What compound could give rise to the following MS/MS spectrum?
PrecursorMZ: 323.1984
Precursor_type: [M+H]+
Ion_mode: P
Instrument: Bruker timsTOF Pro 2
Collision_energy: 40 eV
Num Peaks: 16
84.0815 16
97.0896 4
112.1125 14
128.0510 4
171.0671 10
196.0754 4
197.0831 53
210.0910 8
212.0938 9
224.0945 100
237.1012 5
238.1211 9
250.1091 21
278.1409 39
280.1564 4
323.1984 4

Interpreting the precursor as [M+H]+ gives M = 323.1984 - 1.0073, i.e. 322.1911 Da.
Of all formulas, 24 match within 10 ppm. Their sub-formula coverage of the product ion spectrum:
C15H31FN2S2 -0.5 ppm, 96%
C18H22N6 +1.6 ppm, 99%
C10H26N8O2S +3.7 ppm, 95%
Parsimony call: C18H22N6 (+1.6 ppm, RDBE 11) beats C15H31FN2S2, which covers the fragments equally but needs more heteroatom kinds.
Explained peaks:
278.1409 C16H16N5+, loss of dimethylamine or ethylamine (C2H7N)
250.1091 C14H12N5+, loss of C4H11N
224.0945 C12H10N5+, loss of C6H13N
197.0831 C11H9N4+, loss of C7H14N2
171.0671 C9H7N4+, loss of C9H16N2
112.1125 C7H14N+, loss of C11H9N5
84.0815 C5H10N+, loss of C13H13N5
Here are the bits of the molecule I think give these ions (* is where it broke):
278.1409 *CC1CCCN1c1cc(-c2ccccc2)nc2ncnn12
250.1091 *CCCN(*)c1cc(-c2ccccc2)nc2ncnn12
224.0945 *CN(*)c1cc(-c2ccccc2)nc2ncnn12
197.0831 *c1cc(-c2ccccc2)nc2ncnn12
The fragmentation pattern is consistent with CN(C)CC1CCCN1c1cc(-c2ccccc2)nc2ncnn12, formula C18H22N6.
